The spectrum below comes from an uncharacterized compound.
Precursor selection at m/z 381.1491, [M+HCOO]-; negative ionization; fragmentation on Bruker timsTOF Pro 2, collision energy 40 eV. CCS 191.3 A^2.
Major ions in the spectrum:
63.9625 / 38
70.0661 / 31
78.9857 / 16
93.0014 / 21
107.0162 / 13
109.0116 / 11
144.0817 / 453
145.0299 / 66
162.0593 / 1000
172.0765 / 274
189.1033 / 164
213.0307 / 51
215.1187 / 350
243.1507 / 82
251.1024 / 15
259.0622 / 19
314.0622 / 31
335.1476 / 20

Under [M+HCOO]-, neutral M equals 381.1491 - 44.9982 = 336.1509 Da.
Taking C17H24N2O3S from the 50 candidates at 10 ppm (+0.4 ppm error, RDBE 7).
Fragment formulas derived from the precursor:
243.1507 C15H19N2O-, loss of C3H6O4S
215.1187 C13H15N2O-, loss of C5H10O4S
189.1033 C11H13N2O-, loss of C7H12O4S
172.0765 C11H10NO-, loss of C7H15NO4S
162.0593 C6H12NO2S-, loss of C12H13NO3
144.0817 C10H10N-, loss of C8H15NO5S
63.9625 O2S-, loss of C18H25N2O3
Here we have N-[(2,3-dihydro-1H-inden-5-yl)methyl]-2,3-dimethyl-1,1-dioxo-1lambda6-thiomorpholine-4-carboxamide, C17H24N2O3S, whose SMILES is CC1C(C)S(=O)(=O)CCN1C(=O)NCc1ccc2c(c1)CCC2.
